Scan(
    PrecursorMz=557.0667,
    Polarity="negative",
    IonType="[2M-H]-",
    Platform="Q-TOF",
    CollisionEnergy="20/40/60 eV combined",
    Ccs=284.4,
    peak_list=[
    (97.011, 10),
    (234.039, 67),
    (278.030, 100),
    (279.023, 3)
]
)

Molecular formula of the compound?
C13H10FNO3S
Which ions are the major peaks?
234.039 C12H9FNOS-
Candidate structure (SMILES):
O=C(Cc1ccsc1)Nc1ccc(F)c(C(=O)O)c1
